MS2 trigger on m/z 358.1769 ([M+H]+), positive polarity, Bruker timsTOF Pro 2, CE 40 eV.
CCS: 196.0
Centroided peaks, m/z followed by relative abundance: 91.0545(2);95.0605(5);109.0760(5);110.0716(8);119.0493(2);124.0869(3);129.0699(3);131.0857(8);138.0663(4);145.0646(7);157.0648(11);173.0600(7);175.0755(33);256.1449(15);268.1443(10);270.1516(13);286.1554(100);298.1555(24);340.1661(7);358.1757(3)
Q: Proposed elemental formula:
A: C19H23N3O4
Q: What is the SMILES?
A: Cc1nn(CCC(=O)O)c(C)c1NC(=O)c1cccc(C2CCOC2)c1
